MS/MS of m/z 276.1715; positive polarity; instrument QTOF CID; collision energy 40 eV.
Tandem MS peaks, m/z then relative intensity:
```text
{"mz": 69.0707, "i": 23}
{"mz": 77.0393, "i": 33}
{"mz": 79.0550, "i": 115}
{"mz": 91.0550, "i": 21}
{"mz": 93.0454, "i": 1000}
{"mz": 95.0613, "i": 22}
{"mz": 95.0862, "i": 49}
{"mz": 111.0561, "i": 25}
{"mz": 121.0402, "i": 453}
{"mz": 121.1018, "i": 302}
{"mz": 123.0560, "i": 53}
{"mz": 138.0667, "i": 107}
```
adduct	[M+H]+
formula	C15H21N3O2
smiles	NC(=O)c1cccc(NC(=O)CCC2CCCCC2)n1
